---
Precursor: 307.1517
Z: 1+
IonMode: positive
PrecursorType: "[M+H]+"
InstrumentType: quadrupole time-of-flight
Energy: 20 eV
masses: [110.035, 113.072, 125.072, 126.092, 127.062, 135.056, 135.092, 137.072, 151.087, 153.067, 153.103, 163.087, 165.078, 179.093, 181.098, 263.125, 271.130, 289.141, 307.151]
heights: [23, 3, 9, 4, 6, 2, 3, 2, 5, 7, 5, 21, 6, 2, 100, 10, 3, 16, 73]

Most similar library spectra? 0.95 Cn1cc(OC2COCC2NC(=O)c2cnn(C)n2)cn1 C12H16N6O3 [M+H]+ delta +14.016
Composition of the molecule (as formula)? C13H18N6O3
Major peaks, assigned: 289.141 C13H17N6O2+; 263.125 C11H15N6O2+; 181.098 C9H13N2O2+; 165.078 C7H9N4O+; 163.087 C9H11N2O+; 153.067 C7H9N2O2+; 125.072 C6H9N2O+; 110.035 C4H4N3O+
IHD? 8
Any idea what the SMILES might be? CCn1cc(OC2COCC2NC(=O)c2cnn(C)n2)cn1
